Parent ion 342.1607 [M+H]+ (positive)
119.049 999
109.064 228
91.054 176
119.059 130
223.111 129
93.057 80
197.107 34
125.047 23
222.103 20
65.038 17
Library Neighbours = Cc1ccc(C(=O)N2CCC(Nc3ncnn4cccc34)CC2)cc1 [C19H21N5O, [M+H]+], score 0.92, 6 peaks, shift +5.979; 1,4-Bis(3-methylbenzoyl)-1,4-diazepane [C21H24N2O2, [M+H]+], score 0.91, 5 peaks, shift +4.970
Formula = C22H19N3O
Smiles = Cc1cccc(C(=O)Nc2c(-c3ccccc3)nc3cc(C)ccn23)c1
Name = 3-methyl-N-{7-methyl-2-phenylimidazo[1,2-a]pyridin-3-yl}benzamide
Instrument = Orbitrap ID-X
Collision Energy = NCE 60%
